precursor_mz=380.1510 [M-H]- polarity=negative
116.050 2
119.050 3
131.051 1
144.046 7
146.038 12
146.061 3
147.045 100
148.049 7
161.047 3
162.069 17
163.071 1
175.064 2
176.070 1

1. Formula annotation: C22H23NO5
2. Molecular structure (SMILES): COc1cc2c(cc1OC)C(CC(=O)O)N(C(=O)C1Cc3ccccc31)CC2
3. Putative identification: 2-(2-{bicyclo[4.2.0]octa-1,3,5-triene-7-carbonyl}-6,7-dimethoxy-1,2,3,4-tetrahydroisoquinolin-1-yl)acetic acid
4. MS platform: Bruker timsTOF Pro 2
5. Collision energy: 60 eV
6. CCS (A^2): 198.4
